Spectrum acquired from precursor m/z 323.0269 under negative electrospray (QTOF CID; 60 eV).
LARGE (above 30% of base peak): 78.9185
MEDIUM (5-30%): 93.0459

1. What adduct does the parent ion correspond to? [M-H]-
2. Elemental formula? C11H13BrN6O
3. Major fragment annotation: 93.0459 C5H5N2-; 78.9185 Br-
4. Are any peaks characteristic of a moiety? 78.9185 = bromide
5. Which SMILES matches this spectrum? COC1CN(c2ncncc2Br)CC1c1c[nH]nn1
